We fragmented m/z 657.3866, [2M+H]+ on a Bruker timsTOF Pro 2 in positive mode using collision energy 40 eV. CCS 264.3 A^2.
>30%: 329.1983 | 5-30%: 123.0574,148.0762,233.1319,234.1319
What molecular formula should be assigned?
C18H24N4O2
Which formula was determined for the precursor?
C36H49N8O4+
List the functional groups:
amide; aniline nitrogen; benzene ring; morpholine; pyrazole
Structural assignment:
CCn1cc(C2CN(C(=O)c3ccc(N(C)C)cc3)CCO2)cn1
